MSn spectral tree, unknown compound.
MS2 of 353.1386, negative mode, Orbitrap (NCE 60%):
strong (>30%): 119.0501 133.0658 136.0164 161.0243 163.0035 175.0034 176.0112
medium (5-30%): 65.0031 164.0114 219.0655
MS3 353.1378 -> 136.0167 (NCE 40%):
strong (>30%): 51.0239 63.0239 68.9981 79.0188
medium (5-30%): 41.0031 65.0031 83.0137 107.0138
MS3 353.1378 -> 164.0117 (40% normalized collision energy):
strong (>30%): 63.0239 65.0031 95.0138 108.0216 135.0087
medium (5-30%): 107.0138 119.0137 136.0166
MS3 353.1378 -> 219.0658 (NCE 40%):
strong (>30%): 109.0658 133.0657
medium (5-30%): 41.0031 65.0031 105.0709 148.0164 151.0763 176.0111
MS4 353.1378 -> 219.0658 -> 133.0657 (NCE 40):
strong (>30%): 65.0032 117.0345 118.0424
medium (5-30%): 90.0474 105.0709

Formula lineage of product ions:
C21H21O5- -(C14H17O2)-> C7H4O3-
C21H21O5- -(C13H17O)-> C8H4O4-
C21H21O5- -(C9H10O)-> C12H11O4- -(C3H2O3)-> C9H9O-
1. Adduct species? [M-H]-
2. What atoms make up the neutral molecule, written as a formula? C21H22O5
3. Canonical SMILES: COc1ccc(C2CC(=O)c3c(cc(O)c(CC=C(C)C)c3O)O2)cc1
4. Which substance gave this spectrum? 5,7-dihydroxy-2-(4-methoxyphenyl)-6-(3-methylbut-2-enyl)-2,3-dihydrochromen-4-one
